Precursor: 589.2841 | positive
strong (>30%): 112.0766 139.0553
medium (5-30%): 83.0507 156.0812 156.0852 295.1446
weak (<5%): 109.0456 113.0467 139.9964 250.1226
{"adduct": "[2M+H]+", "formula": "C15H19FN2O3", "precursor_ion": "C30H39F2N4O6+", "fragments": "139.0553 C8H8FO+, 112.0766 C6H10NO+, 83.0507 C5H7O+", "smiles": "COc1cc(F)cc(CNC(=O)C2CC(C)CC(=O)N2)c1", "name": "(2S,4S)-N-[(3-fluoro-5-methoxyphenyl)methyl]-4-methyl-6-oxopiperidine-2-carboxamide", "instrument": "Bruker timsTOF Pro 2", "collision_energy": "60 eV", "ccs": "225.0"}
